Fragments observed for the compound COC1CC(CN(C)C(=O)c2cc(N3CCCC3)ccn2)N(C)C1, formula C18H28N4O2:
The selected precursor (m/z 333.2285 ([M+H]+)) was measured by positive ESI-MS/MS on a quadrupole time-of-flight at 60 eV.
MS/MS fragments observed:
m/z: 77.039 Int.: 5 C6H5+
m/z: 79.055 Int.: 6 C6H7+
m/z: 80.050 Int.: 20 C5H6N+
m/z: 81.058 Int.: 27 C5H7N+
m/z: 82.066 Int.: 13 C5H8N+
m/z: 84.081 Int.: 6 C5H10N+
m/z: 85.065 Int.: 5 C5H9O+
m/z: 94.066 Int.: 34 C6H8N+
m/z: 96.081 Int.: 100 C6H10N+
m/z: 100.076 Int.: 6 C5H10NO+
m/z: 105.045 Int.: 4 C6H5N2+
m/z: 119.061 Int.: 5 C7H7N2+
m/z: 120.081 Int.: 8
m/z: 121.076 Int.: 3 C7H9N2+
m/z: 128.108 Int.: 46 C7H14NO+
m/z: 130.065 Int.: 5 C9H8N+
m/z: 132.068 Int.: 5 C8H8N2+
m/z: 147.092 Int.: 76 C9H11N2+
m/z: 165.102 Int.: 4 C9H13N2O+
m/z: 230.130 Int.: 17 C13H16N3O+
